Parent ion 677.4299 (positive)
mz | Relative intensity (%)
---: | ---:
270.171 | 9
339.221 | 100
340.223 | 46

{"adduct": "[2M+H]+", "neutral_mass": "338.2107", "formula": "C20H26N4O", "fragments": "339.221 C20H27N4O+", "instrument": "Bruker timsTOF Pro 2", "collision_energy": "60 eV", "ccs": "258.3"}
